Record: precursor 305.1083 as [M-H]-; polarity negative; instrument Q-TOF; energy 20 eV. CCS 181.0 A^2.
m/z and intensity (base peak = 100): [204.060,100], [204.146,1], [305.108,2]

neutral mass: 306.1150
candidate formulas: C10H21ClF2N2O4 (-0.7 ppm), C14H24ClO3P (+1.4 ppm), C14H18N4O2S (+1.7 ppm), C13H23Cl2F3 (+8.8 ppm); 42 CHNOPSFCl formulas within 10 ppm
formula: C14H18N4O2S
smiles: Cc1cc(C)cc(-c2nnc(NC(=O)NCCCO)s2)c1
